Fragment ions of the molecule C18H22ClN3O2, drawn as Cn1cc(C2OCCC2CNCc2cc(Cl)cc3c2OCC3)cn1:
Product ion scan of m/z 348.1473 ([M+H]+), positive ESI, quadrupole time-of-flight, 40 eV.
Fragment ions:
strong (>30%): 167.027 [C9H8ClO+]
medium (5-30%): 153.103 [C8H13N2O+] 139.032 [C8H8Cl+]
weak (<5%): 103.055 [C8H7+]
Collision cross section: 181.3
